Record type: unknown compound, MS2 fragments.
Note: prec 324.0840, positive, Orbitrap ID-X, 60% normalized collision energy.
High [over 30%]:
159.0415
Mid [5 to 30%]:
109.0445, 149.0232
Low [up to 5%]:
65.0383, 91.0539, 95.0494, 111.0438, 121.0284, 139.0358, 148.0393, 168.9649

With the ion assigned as [M+H]+, the free molecule has mass 324.0840 - 1.0073 = 323.0767.
Elemental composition C16H12F3NO3 (-0.6 ppm, RDBE 10), picked from 40 formulas within 5 ppm.
Here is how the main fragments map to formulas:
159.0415 C8H6F3+, loss of C8H7NO3
149.0232 C8H5O3+, loss of C8H8F3N
109.0445 C7H6F+, loss of C9H7F2NO3
Candidate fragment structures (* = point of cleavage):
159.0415 *Cc1cccc(C(F)(F)F)c1
149.0232 *C(=O)c1ccc2c(c1)OCO2
Record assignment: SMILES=O=C(NCc1cccc(C(F)(F)F)c1)c1ccc2c(c1)OCO2; formula=C16H12F3NO3
